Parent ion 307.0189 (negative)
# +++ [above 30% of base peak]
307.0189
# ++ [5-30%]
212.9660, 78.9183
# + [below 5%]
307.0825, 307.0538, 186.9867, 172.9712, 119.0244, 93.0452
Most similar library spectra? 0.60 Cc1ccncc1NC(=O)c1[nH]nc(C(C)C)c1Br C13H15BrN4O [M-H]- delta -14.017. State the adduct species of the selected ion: [M-H]-. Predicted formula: C12H13BrN4O. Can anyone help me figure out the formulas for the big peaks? 212.9660 C7H6BrN2O-, 186.9867 C6H8BrN2-, 78.9183 Br-. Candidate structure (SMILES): n1c(C)c(Br)c(C)n1CC(=O)Nc1cccnc1. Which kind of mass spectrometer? Orbitrap ID-X. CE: NCE 20.
